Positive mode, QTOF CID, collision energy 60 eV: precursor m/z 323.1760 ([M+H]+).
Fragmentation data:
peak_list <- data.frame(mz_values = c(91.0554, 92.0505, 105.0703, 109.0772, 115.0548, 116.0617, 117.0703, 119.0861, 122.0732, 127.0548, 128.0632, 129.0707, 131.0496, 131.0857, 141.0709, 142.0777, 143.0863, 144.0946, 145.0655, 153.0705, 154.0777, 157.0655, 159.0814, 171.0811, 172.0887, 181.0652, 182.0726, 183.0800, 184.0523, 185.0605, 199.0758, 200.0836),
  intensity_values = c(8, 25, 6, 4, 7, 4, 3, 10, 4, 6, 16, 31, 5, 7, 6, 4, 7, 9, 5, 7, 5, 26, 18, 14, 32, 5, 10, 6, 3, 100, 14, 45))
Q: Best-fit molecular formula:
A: C20H22N2O2
Q: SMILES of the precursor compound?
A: Cc1cc2c(cc1C)C1(CCO2)CC1C(=O)NCc1ccccn1
